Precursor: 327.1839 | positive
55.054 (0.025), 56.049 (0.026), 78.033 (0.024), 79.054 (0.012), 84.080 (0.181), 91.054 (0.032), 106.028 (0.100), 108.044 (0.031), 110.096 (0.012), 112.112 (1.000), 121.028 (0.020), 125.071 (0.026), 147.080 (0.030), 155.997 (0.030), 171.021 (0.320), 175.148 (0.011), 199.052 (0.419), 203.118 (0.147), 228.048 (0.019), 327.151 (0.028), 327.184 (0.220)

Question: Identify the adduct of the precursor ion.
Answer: [M+H]+
Question: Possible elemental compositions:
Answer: C17H27ClN2O2 (+1.6 ppm), C15H26N4O2S (-3.1 ppm), C16H32Cl2O2 (-4.0 ppm); 15 CHNOPSFCl formulas within 5 ppm
Question: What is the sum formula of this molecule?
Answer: C17H27ClN2O2
Question: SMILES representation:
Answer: CCOc1cc(CNCC2CCCN2CC)cc(Cl)c1OC
Question: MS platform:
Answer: Orbitrap ID-X
Question: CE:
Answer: stepped or merged NCE 20/30/60
